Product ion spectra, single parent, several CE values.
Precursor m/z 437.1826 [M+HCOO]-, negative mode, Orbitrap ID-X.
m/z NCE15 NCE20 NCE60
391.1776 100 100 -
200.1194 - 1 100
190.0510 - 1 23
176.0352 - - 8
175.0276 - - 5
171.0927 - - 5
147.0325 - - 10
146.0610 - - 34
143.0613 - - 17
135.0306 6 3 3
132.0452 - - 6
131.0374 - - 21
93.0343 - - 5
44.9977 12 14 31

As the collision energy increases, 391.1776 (C22H23N4O3-) gives way to 200.1194 (C12H14N3-) as the dominant ion.
Question: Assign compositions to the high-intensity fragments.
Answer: 391.1776 C22H23N4O3-, 200.1194 C12H14N3-, 190.0510 C10H8NO3-, 146.0610 C9H8NO-, 143.0613 C9H7N2-
Question: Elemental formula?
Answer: C22H24N4O3
Question: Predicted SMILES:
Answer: c1cc(OC)cc(C(=O)NCC(=O)N2CCC(c3c[nH]c4ncccc34)CC2)c1
